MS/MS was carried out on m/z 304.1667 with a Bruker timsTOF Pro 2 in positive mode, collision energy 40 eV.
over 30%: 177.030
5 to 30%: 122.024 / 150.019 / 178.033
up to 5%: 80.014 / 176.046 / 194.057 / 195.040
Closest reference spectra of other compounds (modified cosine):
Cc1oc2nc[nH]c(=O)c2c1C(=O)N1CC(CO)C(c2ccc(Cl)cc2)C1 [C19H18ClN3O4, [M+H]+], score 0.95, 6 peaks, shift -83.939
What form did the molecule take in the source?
[M+H]+
Formulas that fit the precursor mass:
C13H22FN3O4 (0.0 ppm), C16H21N3O3 (+3.7 ppm), C11H22ClN7O (+6.6 ppm), C21H21NO (-9.5 ppm); 22 CHNOPSFCl formulas within 10 ppm
Top-ranked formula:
C16H21N3O3
Identify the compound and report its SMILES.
Cc1oc2nc[nH]c(=O)c2c1C(=O)NC1CCCCCCC1
